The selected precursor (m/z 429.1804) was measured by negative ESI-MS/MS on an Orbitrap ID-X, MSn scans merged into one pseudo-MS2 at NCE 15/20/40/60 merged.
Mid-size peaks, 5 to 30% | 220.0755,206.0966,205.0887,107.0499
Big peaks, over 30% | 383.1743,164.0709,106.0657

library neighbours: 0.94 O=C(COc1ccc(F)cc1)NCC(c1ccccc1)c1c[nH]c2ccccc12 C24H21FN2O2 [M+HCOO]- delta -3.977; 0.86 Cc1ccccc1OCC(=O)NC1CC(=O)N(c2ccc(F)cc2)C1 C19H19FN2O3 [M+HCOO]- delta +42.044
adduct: [M+HCOO]-
formula: C25H24N2O2
groups: amide; benzene ring; indole
smiles: Cc1ccc(OCC(=O)NCC(c2ccccc2)c2c[nH]c3ccccc23)cc1
